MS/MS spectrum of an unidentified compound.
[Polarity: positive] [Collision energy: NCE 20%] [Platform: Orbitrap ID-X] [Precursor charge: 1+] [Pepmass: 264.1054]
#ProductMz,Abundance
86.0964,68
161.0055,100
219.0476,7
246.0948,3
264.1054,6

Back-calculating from [M+H]+, 264.1054 - 1.0073 yields a neutral mass of 263.0981 Da.
Formula: C14H17NO2S, +0.5 ppm, RDBE 7 (one of 8 candidates at 5 ppm).
Peak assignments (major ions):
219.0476 C12H11O2S+, loss of dimethylamine or ethylamine (C2H7N)
161.0055 C9H5OS+, loss of C5H13NO
86.0964 C5H12N+, loss of C9H6O2S
Annotation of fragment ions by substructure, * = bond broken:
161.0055 *C(=O)c1ccc2sccc2c1
86.0964 *C(C)CN(*)CC
Compound: O=C(c1ccc2sccc2c1)N(CC)CC(C)O; Formula: C14H17NO2S
